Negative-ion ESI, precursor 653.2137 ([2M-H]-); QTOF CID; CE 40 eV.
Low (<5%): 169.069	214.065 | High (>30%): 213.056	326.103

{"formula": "C18H17NO5", "precursor_ion": "C36H33N2O10-", "fragments": "326.103 C18H16NO5-", "smiles": "O=C(O)C1COCCN1C(=O)c1ccc(Oc2ccccc2)cc1"}
